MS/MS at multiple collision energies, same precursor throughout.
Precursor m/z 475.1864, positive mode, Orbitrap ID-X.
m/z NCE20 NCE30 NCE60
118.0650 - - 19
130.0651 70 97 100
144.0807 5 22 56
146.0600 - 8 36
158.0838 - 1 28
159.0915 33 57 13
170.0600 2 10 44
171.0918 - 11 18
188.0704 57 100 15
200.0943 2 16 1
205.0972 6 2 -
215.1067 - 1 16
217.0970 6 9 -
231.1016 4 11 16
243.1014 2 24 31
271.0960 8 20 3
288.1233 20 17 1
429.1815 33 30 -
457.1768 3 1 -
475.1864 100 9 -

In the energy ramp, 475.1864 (C27H27N2O6+) starts as the base peak and 130.0651 (C9H8N+) ends as it.
ADDUCT: [M+H]+
FORMULA: C27H26N2O6
CLASS: Organic acids and derivatives / Carboxylic acids and derivatives
NAME: EiM07-17269
SMILES: Cc1cc(OCC(=O)NC(Cc2c[nH]c3ccccc23)C(=O)O)c2c3c(c(=O)oc2c1)CCCC3
